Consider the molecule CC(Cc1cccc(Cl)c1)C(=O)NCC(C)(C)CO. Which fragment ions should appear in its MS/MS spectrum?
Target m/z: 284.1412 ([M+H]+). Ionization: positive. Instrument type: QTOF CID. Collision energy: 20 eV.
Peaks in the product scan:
m/z 86.0967 60 (C5H12N+) | 104.1073 100 (C5H14NO+) | 125.0157 31 (C7H6Cl+) | 153.0470 76 (C9H10Cl+) | 181.0418 10 (C10H10ClO+) | 266.1312 53 (C15H21ClNO+) | 284.1417 66 (C15H23ClNO2+)
